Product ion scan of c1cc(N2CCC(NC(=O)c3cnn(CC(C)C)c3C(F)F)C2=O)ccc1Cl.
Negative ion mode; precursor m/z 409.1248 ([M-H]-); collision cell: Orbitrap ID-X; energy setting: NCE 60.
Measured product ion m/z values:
44.9977:152 50.0031:999 64.0187:190 65.0140:269 65.9979:174 82.0093:315 106.0657:690 117.0264:623 126.0111:358 133.0276:155 133.0766:439 159.0431:403 160.0509:153 166.0421:782 173.0888:150 194.0372:172
